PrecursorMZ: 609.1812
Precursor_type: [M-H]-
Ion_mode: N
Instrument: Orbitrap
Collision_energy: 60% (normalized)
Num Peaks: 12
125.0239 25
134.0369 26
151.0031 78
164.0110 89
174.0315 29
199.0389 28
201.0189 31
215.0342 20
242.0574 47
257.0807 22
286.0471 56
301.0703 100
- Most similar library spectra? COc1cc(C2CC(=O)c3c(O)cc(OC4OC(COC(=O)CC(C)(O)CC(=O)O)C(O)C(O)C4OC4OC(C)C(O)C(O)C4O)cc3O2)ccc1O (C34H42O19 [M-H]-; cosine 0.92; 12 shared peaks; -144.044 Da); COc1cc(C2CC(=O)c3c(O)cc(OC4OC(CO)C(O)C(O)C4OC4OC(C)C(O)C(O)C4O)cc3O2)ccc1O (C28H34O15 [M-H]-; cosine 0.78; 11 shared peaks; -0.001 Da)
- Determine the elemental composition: C28H34O15
- Give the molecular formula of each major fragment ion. 301.0703 C16H13O6-; 164.0110 C8H4O4-; 151.0031 C7H3O4-
- Molecule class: Flavonoids / Flavonoid glycosides
- Name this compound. Neohesperidin
- Please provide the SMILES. COc1ccc(C2CC(=O)c3c(O)cc(OC4OC(CO)C(O)C(O)C4OC4OC(C)C(O)C(O)C4O)cc3O2)cc1O
- Primary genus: Citrus
